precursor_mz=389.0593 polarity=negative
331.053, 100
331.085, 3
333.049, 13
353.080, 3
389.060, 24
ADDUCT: [M-H]-
FORMULA: C15H19ClN2O6S
FRAGMENTS: 353.080 C15H17N2O6S-; 331.053 C13H16ClN2O4S-
NEUTRAL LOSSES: ClH (hydrogen chloride) to 353.080
RDBE: 7
GROUPS: carboxylic acid; amide; sulfonamide; benzene ring; piperidine; aryl chloride
SMILES: c1cc(NC(=O)C2CCN(S(C)(=O)=O)CC2)cc(Cl)c1OCC(=O)O
INSTRUMENT: Bruker timsTOF Pro 2
COLLISION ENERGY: 20 eV
CCS: 155.5
